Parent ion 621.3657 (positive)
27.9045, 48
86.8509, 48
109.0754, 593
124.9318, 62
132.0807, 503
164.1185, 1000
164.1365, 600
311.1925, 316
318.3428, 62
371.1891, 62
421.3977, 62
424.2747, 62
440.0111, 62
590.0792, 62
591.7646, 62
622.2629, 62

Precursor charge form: [2M+H]+
What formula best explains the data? C18H22N4O
Output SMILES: CC(C(=O)N1CCc2ccccc21)N1CCc2c(ncn2C)C1
MS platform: Bruker timsTOF Pro 2
Collision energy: 60 eV
Collision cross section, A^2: 234.0
